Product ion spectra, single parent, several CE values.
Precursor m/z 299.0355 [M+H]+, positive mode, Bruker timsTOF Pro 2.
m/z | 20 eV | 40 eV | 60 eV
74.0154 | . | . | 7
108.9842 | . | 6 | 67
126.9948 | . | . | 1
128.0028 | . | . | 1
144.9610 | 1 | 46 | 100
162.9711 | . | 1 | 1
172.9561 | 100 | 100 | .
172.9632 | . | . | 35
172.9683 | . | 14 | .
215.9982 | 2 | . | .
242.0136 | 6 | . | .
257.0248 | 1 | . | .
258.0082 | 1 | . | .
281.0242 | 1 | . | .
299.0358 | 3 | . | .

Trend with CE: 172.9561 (C7H3Cl2O+) dominant early, 144.9610 (C6H3Cl2+) dominant late.
Assigned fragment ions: 172.9561 C7H3Cl2O+; 144.9610 C6H3Cl2+; 108.9842 C6H2Cl+. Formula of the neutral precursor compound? C13H12Cl2N2O2. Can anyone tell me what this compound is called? 2,5-dichloro-N-(3,5-dimethyl-1,2-oxazol-4-yl)-N-methylbenzamide. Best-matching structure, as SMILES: Cc1noc(C)c1N(C)C(=O)c1cc(Cl)ccc1Cl.
